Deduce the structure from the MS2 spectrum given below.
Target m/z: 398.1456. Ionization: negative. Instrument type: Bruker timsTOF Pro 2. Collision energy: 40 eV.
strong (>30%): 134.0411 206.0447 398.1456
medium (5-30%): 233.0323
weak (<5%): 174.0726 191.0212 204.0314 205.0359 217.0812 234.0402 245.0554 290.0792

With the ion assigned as [M-H]-, the free molecule has mass 398.1456 + 1.0073 = 399.1529.
Taking C20H22FN5OS from the 114 candidates at 10 ppm (-0.1 ppm error, RDBE 12).
Assign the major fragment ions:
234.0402 C12H9FNOS-, loss of C8H12N4
206.0447 C11H9FNS-, loss of C9H12N4O
Interpreted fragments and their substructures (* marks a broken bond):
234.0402 *C(=O)c1sc(Cc2ccc(F)cc2)nc1C
206.0447 *c1sc(Cc2ccc(F)cc2)nc1C
We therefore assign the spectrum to c1(Cc2ccc(F)cc2)nc(C)c(C(=O)N2CC(N)C(c3ccnn3C)C2)s1, a compound of formula C20H22FN5OS.
